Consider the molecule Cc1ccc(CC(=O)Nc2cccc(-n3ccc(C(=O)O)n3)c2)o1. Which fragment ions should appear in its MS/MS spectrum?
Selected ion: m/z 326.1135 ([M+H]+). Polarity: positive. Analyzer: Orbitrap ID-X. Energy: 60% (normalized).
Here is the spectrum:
{"msms": [[43.0177, 9, "C2H3O+"], [65.0382, 4, "C5H5+"], [67.0539, 8, "C5H7+"], [95.0488, 100, "C6H7O+"], [129.0445, 5], [131.0601, 6], [142.0524, 9, "C9H6N2+"], [156.0554, 4, "C9H6N3+"], [159.0549, 4, "C9H7N2O+"], [171.0551, 4, "C10H7N2O+"], [186.0662, 7, "C10H8N3O+"], [203.0687, 4, "C10H9N3O2+"], [212.0456, 7, "C11H6N3O2+"], [230.0560, 19, "C11H8N3O3+"]]}
